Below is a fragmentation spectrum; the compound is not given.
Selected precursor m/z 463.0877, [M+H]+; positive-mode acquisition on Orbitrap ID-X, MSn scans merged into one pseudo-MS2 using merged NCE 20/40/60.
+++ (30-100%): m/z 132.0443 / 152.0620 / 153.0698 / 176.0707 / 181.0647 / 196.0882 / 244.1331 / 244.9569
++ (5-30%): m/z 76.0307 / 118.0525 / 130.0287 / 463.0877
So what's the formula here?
C21H23IN2O2
What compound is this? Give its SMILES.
COc1cc2c(cc1OC)C(Nc1ccc(I)cc1)=NC1(CCCC1)C2
